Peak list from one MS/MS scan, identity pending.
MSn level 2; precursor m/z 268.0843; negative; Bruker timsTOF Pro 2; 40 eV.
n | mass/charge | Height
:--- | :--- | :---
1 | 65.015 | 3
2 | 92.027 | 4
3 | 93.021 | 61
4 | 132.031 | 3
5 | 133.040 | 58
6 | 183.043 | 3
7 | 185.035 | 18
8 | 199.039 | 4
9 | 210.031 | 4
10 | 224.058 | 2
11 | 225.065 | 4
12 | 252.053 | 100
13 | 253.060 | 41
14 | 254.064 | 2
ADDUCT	[M-H]-
NEUTRAL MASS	269.0913
FRAGMENTS	252.053 C12H6N5O2-
FORMULA	C13H11N5O2
SMILES	COc1ccc(C(=O)Nc2ccnc3ncnn23)cc1
NAME	4-methoxy-N-{[1,2,4]triazolo[1,5-a]pyrimidin-7-yl}benzamide
